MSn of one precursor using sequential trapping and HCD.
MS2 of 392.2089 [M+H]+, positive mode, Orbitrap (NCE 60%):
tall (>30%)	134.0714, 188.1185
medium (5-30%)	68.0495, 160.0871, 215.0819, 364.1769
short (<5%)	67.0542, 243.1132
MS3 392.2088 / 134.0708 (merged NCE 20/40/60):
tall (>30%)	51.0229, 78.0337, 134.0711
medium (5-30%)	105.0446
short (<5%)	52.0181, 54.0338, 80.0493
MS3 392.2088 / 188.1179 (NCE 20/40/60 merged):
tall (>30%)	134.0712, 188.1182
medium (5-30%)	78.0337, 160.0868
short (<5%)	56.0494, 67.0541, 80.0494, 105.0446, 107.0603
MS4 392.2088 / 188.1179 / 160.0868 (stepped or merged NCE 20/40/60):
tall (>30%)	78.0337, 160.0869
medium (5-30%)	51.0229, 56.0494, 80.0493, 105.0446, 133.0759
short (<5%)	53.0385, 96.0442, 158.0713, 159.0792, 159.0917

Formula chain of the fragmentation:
C22H26N5O2+, minus C15H18N2O2 gives C7H8N3+
C22H26N5O2+, minus C11H12N2O2 gives C11H14N3+, minus C2H4 gives C9H10N3+
Question: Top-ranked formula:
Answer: C22H25N5O2
Question: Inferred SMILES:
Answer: O=C1CN(C2CCN(c3cc(C4CCC4)ncn3)CC2)C(=O)N1c1ccccc1
